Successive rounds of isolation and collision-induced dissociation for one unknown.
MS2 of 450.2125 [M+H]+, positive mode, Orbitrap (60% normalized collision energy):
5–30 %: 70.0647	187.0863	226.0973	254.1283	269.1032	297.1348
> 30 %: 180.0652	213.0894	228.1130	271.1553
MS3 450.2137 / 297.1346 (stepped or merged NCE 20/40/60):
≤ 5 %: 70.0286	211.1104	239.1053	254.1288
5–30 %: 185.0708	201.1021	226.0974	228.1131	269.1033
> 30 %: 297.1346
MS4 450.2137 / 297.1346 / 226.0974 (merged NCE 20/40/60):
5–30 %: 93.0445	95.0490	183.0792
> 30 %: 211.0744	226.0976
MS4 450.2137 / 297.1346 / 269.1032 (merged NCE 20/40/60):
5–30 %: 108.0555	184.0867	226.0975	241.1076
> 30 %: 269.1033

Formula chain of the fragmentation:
C24H28N5O4+, minus C8H11NO2 gives C16H17N4O2+, minus C3H5NO gives C13H12N3O+
C24H28N5O4+, minus C8H11NO2 gives C16H17N4O2+, minus C2H4 gives C14H13N4O2+
- Based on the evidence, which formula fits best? C24H27N5O4
- Predicted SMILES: c1(OC)cc(NC(=O)N2CCN(c3ccc(-c4ccc(OC)cc4)nn3)CC2)cc(OC)c1
